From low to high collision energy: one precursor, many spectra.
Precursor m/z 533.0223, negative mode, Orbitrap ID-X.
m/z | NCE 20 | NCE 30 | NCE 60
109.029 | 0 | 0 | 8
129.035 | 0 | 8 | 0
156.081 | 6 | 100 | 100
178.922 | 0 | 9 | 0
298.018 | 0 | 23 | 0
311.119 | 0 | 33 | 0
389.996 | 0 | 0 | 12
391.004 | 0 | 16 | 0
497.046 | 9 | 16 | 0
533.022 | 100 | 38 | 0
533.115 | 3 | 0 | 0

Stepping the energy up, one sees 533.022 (C25H17Cl3FN2O4-) lose its lead to 156.081 (C11H10N-).
adduct	[M-H]-
formula	C25H18Cl3FN2O4
smiles	c1(Cl)cc(Cl)cc(Cl)c1-c1noc(C(C)(C)F)c1C(=O)n1cc(C)c2c(C=CC(=O)O)cccc21
name	Safusidenib
